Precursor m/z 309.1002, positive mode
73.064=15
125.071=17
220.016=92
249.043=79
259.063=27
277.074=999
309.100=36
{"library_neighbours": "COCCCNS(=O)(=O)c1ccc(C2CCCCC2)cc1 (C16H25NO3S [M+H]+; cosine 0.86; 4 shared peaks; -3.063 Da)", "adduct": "[M+H]+", "neutral_mass": "308.0928", "formula": "C15H17ClN2O3", "fragments": "277.074 C14H14ClN2O2+, 249.043 C12H10ClN2O2+, 220.016 C11H7ClNO2+", "smiles": "COCCCNC(=O)Cc1cc(-c2ccc(Cl)cc2)on1", "name": "2-(5-(4-chlorophenyl)isoxazol-3-yl)-N-(3-methoxypropyl)acetamide", "instrument": "Orbitrap ID-X", "collision_energy": "NCE 20%"}
